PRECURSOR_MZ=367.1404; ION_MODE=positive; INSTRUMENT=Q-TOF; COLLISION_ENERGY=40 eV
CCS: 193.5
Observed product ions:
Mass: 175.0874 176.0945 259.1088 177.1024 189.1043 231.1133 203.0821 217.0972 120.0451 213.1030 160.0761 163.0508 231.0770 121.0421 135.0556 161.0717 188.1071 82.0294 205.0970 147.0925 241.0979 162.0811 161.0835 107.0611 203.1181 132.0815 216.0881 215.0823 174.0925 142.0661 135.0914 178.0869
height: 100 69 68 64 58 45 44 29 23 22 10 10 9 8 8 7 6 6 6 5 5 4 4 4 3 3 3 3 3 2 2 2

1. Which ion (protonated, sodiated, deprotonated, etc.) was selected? [M+H]+
2. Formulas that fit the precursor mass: C19H18N4O4 (+0.9 ppm), C11H22N6O6S (+2.6 ppm), C13H19N8O3P (+3.7 ppm); 99 CHNOPSFCl formulas within 10 ppm
3. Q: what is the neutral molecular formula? C19H18N4O4
4. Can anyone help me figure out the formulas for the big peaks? 231.1133 C13H15N2O2+; 217.0972 C12H13N2O2+; 203.0821 C11H11N2O2+; 189.1043 C11H13N2O+; 177.1024 C10H13N2O+; 176.0945 C10H12N2O+; 175.0874 C10H11N2O+; 120.0451 C7H6NO+
5. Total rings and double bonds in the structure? 13
6. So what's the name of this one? 3-[3-(furan-2-yl)-1,2,4-oxadiazol-5-yl]-N-(1-methyl-2-oxo-1,2,3,4-tetrahydroquinolin-6-yl)propanamide
7. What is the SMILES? CN1C(=O)CCc2cc(NC(=O)CCc3nc(-c4ccco4)no3)ccc21
